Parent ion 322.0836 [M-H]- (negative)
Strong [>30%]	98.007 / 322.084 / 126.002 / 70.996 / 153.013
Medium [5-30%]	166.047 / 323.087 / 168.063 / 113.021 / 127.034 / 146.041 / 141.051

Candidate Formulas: C17H13N3O4 (+0.8 ppm), C15H15F2N3OS (+1.5 ppm), C12H13F4N3O3 (+4.9 ppm), C8H20Cl2FN5O3 (-5.7 ppm), C12H19FNO6P (-7.8 ppm); 65 CHNOPSFCl formulas within 10 ppm
Formula: C15H15F2N3OS
Fragments: 168.063 C9H8F2N-, 166.047 C9H6F2N-, 153.013 C6H5N2OS-, 146.041 C9H5FN-, 127.034 C5H7N2S-, 126.002 C5H4NOS-, 113.021 C6H3F2-, 98.007 C4H4NS-
Smiles: Cc1ncsc1CNC(=O)N1CCc2c(F)cc(F)cc2C1
Instrument: Bruker timsTOF Pro 2
Collision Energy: stepped 20/40/60 eV
Ccs: 175.1
